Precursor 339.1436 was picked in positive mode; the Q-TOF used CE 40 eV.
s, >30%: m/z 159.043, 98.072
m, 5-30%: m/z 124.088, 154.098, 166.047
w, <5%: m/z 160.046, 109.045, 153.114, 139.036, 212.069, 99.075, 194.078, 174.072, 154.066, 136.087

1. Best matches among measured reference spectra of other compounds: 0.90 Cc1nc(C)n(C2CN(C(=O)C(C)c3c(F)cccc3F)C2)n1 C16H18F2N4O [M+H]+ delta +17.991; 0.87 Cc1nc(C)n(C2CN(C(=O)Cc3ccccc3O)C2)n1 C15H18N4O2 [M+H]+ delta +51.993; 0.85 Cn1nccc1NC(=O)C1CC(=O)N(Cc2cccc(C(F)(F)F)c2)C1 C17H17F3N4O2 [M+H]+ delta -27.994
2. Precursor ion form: [M+H]+
3. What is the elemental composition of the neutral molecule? C16H17F3N4O
4. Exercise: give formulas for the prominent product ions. 159.043 C8H6F3+, 98.072 C4H8N3+
5. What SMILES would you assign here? Cc1nc(C)n(C2CN(C(=O)Cc3ccccc3C(F)(F)F)C2)n1
